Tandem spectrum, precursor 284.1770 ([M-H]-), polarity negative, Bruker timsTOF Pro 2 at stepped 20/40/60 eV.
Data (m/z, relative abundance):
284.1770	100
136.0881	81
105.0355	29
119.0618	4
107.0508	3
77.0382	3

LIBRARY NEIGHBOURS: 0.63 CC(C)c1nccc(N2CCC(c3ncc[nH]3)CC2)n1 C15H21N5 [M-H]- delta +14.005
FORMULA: C17H23N3O
PRECURSOR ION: C17H22N3O-
SMILES: CC(C)n1ncc2c1C(NCc1ccc(O)cc1)CCC2
